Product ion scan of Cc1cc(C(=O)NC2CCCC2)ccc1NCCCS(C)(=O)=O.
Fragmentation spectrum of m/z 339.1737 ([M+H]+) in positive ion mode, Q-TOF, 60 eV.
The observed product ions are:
strong (>30%): 119.0734 [C8H9N+] 120.0806 [C8H10N+] 132.0811 [C9H10N+] 146.0969 [C10H12N+]
medium (5-30%): 106.0650 [C7H8N+] 118.0652 [C8H8N+] 121.0324 [C4H9O2S+] 174.0918 [C11H12NO+]
CCS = 188.5
